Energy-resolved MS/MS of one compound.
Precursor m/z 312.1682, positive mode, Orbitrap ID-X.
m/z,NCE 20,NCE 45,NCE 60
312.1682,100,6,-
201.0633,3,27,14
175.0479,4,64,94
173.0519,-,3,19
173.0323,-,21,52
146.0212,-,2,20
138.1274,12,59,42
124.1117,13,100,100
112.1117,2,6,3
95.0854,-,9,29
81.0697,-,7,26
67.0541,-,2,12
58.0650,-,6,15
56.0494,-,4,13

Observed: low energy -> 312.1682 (C16H21F3N3+) base peak; high energy -> 124.1117 (C8H14N+) base peak.
ADDUCT: [M+H]+
FORMULA: C16H20F3N3
SMILES: FC(F)(F)c1cc(N2CC(N3CC4CCCC4C3)C2)ccn1
NAME: 4-(3-{octahydrocyclopenta[c]pyrrol-2-yl}azetidin-1-yl)-2-(trifluoromethyl)pyridine
